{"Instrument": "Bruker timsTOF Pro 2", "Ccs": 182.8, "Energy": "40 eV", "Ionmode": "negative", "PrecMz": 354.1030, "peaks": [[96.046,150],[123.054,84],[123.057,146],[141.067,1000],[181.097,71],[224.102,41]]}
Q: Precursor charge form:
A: [M-H]-
Q: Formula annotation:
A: C16H19ClFN3O3
Q: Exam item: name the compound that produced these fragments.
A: 2-chloro-4-fluoro-N-[(2S)-1-{[(2R)-6-oxopiperidin-2-yl]formamido}propan-2-yl]benzamide
Q: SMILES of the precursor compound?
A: CC(CNC(=O)C1CCCC(=O)N1)NC(=O)c1ccc(F)cc1Cl
